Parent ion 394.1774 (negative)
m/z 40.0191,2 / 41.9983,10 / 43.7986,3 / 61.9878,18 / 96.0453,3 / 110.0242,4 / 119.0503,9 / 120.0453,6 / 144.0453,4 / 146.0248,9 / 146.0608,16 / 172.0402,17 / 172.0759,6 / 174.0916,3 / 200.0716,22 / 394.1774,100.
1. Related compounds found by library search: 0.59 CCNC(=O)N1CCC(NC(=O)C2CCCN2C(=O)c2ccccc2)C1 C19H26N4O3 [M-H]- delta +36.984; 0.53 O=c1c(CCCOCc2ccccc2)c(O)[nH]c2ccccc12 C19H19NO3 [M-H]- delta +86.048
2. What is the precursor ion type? [M-H]-
3. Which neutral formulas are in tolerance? C22H25N3O4 (+0.4 ppm), C15H25N9O2S (-1.3 ppm), C15H31ClN5O3P (-1.6 ppm), C20H30NO5P (-3.8 ppm); 44 CHNOPSFCl formulas within 5 ppm
4. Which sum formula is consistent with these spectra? C22H25N3O4
5. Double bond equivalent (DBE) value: 12
6. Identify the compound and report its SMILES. O=C(NC1CCN(C(=O)c2ccoc2)CC1)C1CCCN1C(=O)c1ccccc1
7. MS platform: Orbitrap ID-X, MSn scans merged into one pseudo-MS2
8. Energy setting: NCE 20/40/45/60 merged
